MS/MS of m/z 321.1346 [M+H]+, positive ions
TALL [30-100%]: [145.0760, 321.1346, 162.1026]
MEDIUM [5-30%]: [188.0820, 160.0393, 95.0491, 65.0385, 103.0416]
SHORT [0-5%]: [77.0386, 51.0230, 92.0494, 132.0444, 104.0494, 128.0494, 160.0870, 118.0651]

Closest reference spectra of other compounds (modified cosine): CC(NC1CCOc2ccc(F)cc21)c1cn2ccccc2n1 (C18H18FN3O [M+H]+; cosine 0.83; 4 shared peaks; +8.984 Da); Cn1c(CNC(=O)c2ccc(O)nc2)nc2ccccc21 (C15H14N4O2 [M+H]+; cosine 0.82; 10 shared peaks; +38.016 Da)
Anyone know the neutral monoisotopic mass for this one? 320.1273
Formula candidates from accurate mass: C18H16N4O2 (0.0 ppm), C11H21F4N2O2P (-1.1 ppm), C13H17ClN8 (+2.7 ppm), C11H13FN10O (+4.8 ppm); 27 CHNOPSFCl formulas within 5 ppm
From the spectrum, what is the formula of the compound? C18H16N4O2
Structural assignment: o1nc(CC(=O)NCc2nc3ccccc3n2C)c2ccccc12
Which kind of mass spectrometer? Orbitrap ID-X, MSn scans merged into one pseudo-MS2
Energy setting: stepped or merged NCE 20/30/40/60
